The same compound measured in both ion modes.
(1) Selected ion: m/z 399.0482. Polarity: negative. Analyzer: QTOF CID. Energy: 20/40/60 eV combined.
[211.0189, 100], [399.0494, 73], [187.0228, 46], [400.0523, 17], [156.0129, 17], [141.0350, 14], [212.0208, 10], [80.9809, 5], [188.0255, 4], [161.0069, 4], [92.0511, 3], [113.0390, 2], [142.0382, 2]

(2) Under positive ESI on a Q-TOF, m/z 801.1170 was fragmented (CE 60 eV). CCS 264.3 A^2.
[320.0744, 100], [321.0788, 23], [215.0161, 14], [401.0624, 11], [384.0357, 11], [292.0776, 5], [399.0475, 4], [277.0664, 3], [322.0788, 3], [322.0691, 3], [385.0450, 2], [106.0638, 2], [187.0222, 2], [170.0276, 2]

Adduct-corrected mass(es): 400.0555 from 399.0482 as [M-H]-, 400.0549 from 801.1170 as [2M+H]+.
Formula	C19H16N2O4S2
Fragments	from the [2M+H]+ precursor, 401.0624 C19H17N2O4S2+, 384.0357 C19H14NO4S2+, 320.0744 C19H14NO2S+, 215.0161 C12H7O2S+
Smiles	C1Oc2ccccc2-c2sc(C(=O)NCc3ccc(S(N)(=O)=O)cc3)cc21
